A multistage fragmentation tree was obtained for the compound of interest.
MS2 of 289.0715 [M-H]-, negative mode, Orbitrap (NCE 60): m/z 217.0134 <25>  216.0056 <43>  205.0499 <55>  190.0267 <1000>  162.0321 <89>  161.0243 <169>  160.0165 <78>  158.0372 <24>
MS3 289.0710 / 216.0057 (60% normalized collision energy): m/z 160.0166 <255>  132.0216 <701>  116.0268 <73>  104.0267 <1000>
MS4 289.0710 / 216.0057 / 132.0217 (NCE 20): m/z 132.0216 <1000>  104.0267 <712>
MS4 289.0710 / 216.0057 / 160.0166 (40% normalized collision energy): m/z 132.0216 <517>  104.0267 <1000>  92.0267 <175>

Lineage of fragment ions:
C15H13O6-, minus C4H9O gives C11H4O5-, minus C2O2 gives C9H4O3-
formula: C15H14O6
class: Naphthopyrans / Naphthopyranones
np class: Polyketides; Naphthalenes
name: O8-Demethylfonsecin B
smiles: COc1cc(O)cc2cc3c(c(O)c12)C(=O)CC(C)(O)O3
